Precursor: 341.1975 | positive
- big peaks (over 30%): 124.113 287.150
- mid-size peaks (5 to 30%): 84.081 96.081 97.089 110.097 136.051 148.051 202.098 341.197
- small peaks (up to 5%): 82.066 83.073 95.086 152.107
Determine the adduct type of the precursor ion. [M+H]+. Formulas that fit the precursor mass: C19H24N4O2 (+0.9 ppm), C19H32OS2 (+2.3 ppm), C11H29ClN8S (-6.5 ppm), C16H28N4O2S (-9.0 ppm), C14H22F2N8 (-9.8 ppm); 38 CHNOPSFCl formulas within 10 ppm. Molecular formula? C19H24N4O2. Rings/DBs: 10. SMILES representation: C1CCC2(c3nc(-c4ccc(OCC5CC5)nc4)no3)CCCN1C2. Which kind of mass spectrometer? Bruker timsTOF Pro 2. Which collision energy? 40 eV. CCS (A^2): 199.6.
